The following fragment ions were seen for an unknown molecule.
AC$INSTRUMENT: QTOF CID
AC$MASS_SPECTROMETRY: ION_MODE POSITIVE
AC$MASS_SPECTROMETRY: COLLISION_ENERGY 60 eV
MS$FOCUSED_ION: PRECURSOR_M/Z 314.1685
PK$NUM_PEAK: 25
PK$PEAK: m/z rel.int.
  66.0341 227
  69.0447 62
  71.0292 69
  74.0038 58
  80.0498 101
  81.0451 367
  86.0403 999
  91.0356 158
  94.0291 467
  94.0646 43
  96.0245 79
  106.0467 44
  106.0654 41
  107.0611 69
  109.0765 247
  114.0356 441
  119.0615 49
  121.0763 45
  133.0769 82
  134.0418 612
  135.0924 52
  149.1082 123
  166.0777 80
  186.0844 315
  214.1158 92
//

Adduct [M+H]+ -> M = 314.1685 - 1.0073 = 313.1612 Da
A 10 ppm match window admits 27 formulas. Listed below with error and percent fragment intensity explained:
C16H25FNO2P +1.7 ppm, 81%
C15H21F2N3O2 +3.3 ppm, 100%
C15H24FN3OS -3.8 ppm, 88%
C18H20FN3O +7.0 ppm, 96%
C8H18F3N9O +8.2 ppm, 73%
m/z 91.0356: C4H5F2+ (C15H21F2N3O2); unassigned (C18H20FN3O).
Taking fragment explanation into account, C15H21F2N3O2 ranks highest (+3.3 ppm; RDBE 6).
So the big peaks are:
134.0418 C5H6F2NO+, loss of C10H16N2O
109.0765 C6H9N2+, loss of C9H13F2NO2
94.0291 C5H4NO+, loss of C10H18F2N2O
91.0356 C4H5F2+, loss of C11H17N3O2
86.0403 C4H5FN+, loss of C11H17FN2O2
81.0451 C4H5N2+, loss of C11H17F2NO2
66.0341 C4H4N+, loss of C11H18F2N2O2
For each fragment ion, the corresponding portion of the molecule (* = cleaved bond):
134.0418 *C(=O)N1CCC(F)(F)C1
109.0765 *C(*)c1cnn(CC)c1
91.0356 *CCC(F)(F)C*
81.0451 *Cn1cc(*)cn1
ID: C1(c2cnn(CC)c2)OCCCC1C(=O)N1CCC(F)(F)C1  FORMULA: C15H21F2N3O2
